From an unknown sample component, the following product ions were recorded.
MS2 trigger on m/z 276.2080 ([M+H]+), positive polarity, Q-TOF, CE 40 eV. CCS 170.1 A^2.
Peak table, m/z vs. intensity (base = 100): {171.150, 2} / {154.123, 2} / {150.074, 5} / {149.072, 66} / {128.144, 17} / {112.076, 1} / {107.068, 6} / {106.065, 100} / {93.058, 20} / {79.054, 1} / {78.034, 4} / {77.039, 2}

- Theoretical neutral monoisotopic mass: 275.1998
- Any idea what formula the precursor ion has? C16H26N3O+
- For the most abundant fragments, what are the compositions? 149.072 C8H9N2O+, 128.144 C8H18N+, 106.065 C7H8N+, 93.058 C6H7N+, 78.034 C5H4N+
- The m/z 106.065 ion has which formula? C7H8N+
- The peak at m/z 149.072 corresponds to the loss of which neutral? C8H17N
- What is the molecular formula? C16H25N3O
- Total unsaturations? 6
- Present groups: urea; pyridine
- SMILES: N1(C(=O)NCCc2cccnc2)CCC(C)CC(C)C1
